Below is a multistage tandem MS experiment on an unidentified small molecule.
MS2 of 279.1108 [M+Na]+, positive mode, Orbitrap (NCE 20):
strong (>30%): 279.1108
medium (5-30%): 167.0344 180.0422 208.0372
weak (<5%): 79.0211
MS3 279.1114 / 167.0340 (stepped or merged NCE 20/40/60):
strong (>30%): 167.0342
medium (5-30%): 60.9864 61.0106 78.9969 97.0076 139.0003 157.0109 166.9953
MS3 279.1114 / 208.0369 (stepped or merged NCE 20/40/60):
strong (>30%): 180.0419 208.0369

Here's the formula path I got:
C15H16N2NaO2+, minus C6H10NO gives C9H6NNaO+
C15H16N2NaO2+, minus C4H9N gives C11H7NNaO2+
Q: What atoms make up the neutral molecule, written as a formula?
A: C15H16N2O2
Q: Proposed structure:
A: C(Oc1cccc2cccnc12)C(=O)N1CC(C)C1
